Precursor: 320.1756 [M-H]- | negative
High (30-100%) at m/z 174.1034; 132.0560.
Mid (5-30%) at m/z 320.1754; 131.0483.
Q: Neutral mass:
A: 321.1841
Q: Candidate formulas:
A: C15H23F4N3 (+0.2 ppm), C10H21F2N9O (-2.6 ppm), C14H28ClN3O3 (+3.0 ppm), C20H23N3O (-3.8 ppm); 9 CHNOPSFCl formulas within 5 ppm
Q: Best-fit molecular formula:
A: C20H23N3O
Q: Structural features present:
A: phenol, benzene ring, imidazole
Q: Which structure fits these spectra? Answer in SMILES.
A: C=CCc1cccc(CNc2nc3ccccc3n2CCC)c1O
Q: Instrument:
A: Orbitrap ID-X
Q: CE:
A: merged NCE 15/20/60
